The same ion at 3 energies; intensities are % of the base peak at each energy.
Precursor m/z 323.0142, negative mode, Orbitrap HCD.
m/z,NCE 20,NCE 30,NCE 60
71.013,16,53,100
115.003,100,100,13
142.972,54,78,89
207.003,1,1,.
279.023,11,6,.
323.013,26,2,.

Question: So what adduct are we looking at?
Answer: [M-H]-
Question: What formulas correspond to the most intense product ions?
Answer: 279.023 C14H12ClO2S-
Question: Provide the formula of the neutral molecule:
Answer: C15H13ClO4S
Question: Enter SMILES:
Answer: O=C1OC2C3CC(C2Sc2ccc(Cl)cc2)C(C(=O)O)C13
